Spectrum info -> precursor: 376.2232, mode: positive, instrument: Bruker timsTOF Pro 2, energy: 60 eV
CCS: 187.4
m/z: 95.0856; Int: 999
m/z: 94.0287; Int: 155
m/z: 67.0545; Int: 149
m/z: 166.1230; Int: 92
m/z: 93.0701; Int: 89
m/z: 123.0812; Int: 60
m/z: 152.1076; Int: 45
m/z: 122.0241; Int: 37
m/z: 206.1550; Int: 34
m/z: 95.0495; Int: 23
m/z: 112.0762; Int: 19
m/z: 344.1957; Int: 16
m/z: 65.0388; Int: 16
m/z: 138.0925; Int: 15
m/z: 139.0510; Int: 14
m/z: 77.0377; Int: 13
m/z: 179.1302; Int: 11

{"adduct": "[M+H]+", "candidate_formulas": "C20H29N3O4 (+0.3 ppm), C21H30FN3S (+3.9 ppm), C10H30FN9O3S (-4.6 ppm), C17H30F5NO2 (-10.0 ppm); 40 CHNOPSFCl formulas within 10 ppm", "formula": "C20H29N3O4", "precursor_ion": "C20H30N3O4+", "smiles": "C(=O)(N1CCC(Oc2ccnc(C(N)=O)c2)CC1)C1(CCOC)CCCC1"}
